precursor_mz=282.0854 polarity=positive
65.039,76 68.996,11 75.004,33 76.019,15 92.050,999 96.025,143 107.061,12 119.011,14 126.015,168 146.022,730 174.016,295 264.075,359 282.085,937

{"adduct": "[M+H]+", "formula": "C13H10F3N3O", "precursor_ion": "C13H11F3N3O+", "fragments": "264.075 C13H9F3N3+, 174.016 C7H3F3NO+, 146.022 C6H3F3N+, 126.015 C6H2F2N+, 92.050 C6H6N+", "neutral_losses": "H2O (water) to 264.075", "rdbe": "9", "groups": "amide; pyridine; trifluoromethyl", "smiles": "O=C(NCc1ccccn1)c1ccc(C(F)(F)F)nc1", "instrument": "Bruker timsTOF Pro 2", "collision_energy": "20/40/60 eV combined", "ccs": "162.6"}
